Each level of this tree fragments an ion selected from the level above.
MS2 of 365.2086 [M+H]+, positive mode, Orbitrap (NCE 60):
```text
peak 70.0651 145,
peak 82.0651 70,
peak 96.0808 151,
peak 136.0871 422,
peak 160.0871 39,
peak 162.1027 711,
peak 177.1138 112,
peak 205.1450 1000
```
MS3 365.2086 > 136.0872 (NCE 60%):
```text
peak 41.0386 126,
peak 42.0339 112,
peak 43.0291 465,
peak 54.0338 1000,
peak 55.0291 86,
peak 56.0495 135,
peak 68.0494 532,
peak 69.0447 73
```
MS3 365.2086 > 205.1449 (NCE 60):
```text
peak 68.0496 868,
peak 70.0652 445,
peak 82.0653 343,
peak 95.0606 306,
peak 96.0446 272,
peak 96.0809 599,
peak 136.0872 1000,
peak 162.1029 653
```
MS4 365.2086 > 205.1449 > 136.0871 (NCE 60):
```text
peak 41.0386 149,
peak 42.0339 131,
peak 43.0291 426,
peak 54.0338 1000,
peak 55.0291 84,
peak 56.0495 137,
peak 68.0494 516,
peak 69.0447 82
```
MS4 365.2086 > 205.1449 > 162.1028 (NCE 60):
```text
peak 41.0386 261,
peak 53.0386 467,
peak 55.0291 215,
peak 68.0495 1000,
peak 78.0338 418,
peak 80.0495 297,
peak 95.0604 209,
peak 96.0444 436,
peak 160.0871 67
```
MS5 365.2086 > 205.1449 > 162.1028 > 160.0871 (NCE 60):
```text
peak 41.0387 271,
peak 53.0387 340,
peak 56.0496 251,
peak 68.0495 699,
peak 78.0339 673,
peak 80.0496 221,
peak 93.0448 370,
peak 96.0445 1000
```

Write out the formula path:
C20H25N6O+ -(C13H15N3O)-> C7H10N3+
C20H25N6O+ -(C9H8N2O)-> C11H17N4+ -(C4H7N)-> C7H10N3+
C20H25N6O+ -(C9H8N2O)-> C11H17N4+ -(C2H5N)-> C9H12N3+ -(H2)-> C9H10N3+
What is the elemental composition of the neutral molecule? C20H24N6O. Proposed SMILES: c1ccc(-c2noc(CCN3CCCC(c4n[nH]c(C5CC5)n4)C3)n2)cc1. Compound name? 3-(5-cyclopropyl-1H-1,2,4-triazol-3-yl)-1-[2-(3-phenyl-1,2,4-oxadiazol-5-yl)ethyl]piperidine.
